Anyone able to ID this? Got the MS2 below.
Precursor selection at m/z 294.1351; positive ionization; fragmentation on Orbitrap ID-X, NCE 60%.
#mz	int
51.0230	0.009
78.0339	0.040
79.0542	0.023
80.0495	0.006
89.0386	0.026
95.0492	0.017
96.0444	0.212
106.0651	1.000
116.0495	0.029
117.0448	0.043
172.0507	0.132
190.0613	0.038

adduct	[M+H]+
neutral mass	293.1277
precursor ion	C16H16N5O+
fragments	172.0507 C9H6N3O+; 117.0448 C7H5N2+; 106.0651 C7H8N+
formula	C16H15N5O
rdbe	12
groups	amide, benzene ring, pyridine
smiles	c1(C(C)NC(=O)c2cnn(-c3ccccc3)n2)ccccn1
